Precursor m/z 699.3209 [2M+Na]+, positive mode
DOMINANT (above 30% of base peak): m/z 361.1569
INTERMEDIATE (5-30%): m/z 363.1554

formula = C17H26N2O3S
precursor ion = C34H52N4NaO6S2+
instrument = Bruker timsTOF Pro 2
collision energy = stepped 20/40/60 eV
ccs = 253.6
